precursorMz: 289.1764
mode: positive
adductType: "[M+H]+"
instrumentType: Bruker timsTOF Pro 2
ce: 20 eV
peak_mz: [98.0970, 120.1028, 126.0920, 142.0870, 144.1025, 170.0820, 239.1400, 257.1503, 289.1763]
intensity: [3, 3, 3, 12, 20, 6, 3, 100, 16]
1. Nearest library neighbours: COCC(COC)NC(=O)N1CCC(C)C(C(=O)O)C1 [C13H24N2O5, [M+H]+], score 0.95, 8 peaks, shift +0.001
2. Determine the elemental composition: C13H24N2O5
3. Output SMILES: COCC(COC)NC(=O)N1CC(C)CC(C(=O)O)C1
